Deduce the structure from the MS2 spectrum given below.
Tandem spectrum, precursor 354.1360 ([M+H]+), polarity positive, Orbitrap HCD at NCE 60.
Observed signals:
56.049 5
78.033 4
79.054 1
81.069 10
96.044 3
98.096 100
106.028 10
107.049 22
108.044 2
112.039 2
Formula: C17H23NO5S
Smiles: CCS(=O)(=O)c1ccc(CC(=O)NC2(C(=O)O)CCCCC2)cc1
